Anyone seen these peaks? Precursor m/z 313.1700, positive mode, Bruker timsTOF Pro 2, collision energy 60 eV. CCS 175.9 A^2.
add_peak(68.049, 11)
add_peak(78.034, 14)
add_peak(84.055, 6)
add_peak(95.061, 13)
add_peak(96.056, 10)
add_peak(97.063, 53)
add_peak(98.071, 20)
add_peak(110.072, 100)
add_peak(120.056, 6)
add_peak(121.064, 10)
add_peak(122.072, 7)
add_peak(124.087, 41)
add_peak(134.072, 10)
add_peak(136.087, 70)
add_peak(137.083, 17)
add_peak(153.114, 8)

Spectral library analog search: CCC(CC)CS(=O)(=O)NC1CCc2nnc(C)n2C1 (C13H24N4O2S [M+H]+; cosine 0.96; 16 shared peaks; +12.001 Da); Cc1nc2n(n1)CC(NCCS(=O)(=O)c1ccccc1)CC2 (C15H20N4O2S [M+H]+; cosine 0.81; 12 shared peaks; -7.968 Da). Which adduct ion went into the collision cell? [M+H]+. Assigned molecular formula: C14H24N4O2S. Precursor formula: C14H25N4O2S+. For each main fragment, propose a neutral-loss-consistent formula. 137.083 C6H9N4+; 136.087 C7H10N3+; 134.072 C7H8N3+; 124.087 C6H10N3+; 110.072 C5H8N3+; 98.071 C4H8N3+; 95.061 C5H7N2+; 68.049 C4H6N+. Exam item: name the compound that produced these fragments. 1-cyclohexyl-N-{3-methyl-5H,6H,7H,8H-[1,2,4]triazolo[4,3-a]pyridin-6-yl}methanesulfonamide. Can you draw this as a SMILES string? S(=O)(=O)(CC1CCCCC1)NC1CCc2nnc(C)n2C1.
